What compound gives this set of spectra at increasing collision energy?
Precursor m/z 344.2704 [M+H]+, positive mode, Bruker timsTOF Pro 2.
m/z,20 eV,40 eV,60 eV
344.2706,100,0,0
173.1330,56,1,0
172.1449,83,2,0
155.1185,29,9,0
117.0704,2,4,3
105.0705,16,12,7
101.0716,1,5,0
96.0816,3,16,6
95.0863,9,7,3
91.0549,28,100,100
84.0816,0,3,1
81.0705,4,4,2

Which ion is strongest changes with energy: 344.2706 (C21H34N3O+) at the low end, 91.0549 (C7H7+) at the high end.
{"fragments": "173.1330 C13H17+; 172.1449 C8H18N3O+; 155.1185 C8H15N2O+; 105.0705 C8H9+; 96.0816 C6H10N+; 91.0549 C7H7+", "formula": "C21H33N3O", "smiles": "CNC(=O)CN1CCC(NC(c2ccccc2)C2CCCCC2)CC1"}
